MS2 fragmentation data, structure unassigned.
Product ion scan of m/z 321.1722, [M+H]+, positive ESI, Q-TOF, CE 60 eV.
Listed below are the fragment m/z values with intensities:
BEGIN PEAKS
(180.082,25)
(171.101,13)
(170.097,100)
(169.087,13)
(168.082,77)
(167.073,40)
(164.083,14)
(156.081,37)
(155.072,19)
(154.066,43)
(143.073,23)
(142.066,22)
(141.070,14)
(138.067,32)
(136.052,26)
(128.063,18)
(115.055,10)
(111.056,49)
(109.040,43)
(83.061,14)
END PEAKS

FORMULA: C19H20N4O
SMILES: Cn1ccnc(N2CCC(c3cccc4cnccc34)CC2)c1=O
